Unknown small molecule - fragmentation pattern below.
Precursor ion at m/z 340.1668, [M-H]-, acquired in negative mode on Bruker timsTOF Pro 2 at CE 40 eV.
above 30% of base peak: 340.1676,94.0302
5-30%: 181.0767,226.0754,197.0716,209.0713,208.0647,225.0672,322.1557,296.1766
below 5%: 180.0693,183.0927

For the [M-H]- case the neutral comes to 340.1668 + 1.0073 = 341.1741 Da.
The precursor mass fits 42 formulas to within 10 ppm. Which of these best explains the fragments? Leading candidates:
C19H23N3O3 +0.4 ppm, 100%
C17H28NO4P -4.5 ppm, 100%
C18H28ClNO3 -5.0 ppm, 100%
Rather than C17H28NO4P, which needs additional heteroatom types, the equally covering C19H23N3O3 is selected (+0.4 ppm, RDBE 10).
Top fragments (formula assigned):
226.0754 C13H10N2O2-, loss of C6H12NO
225.0672 C13H9N2O2-, loss of C6H13NO
209.0713 C13H9N2O-, loss of C6H13NO2
208.0647 C13H8N2O-, loss of C6H14NO2
197.0716 C12H9N2O-, loss of C7H13NO2
181.0767 C12H9N2-, loss of C7H13NO3
94.0302 C5H4NO-, loss of C14H18N2O2
Fragment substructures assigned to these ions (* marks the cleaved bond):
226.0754 *Cc1ccccc1NC(=O)c1cccnc1O
225.0672 *Cc1ccccc1NC(=O)c1cccnc1O
209.0713 *Cc1ccccc1NC(=O)c1cccnc1*
208.0647 *Cc1ccccc1NC(=O)c1cccnc1*
With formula C19H23N3O3, the structure that explains the spectrum is CC1CN(Cc2ccccc2NC(=O)c2cccnc2O)CC(C)O1.
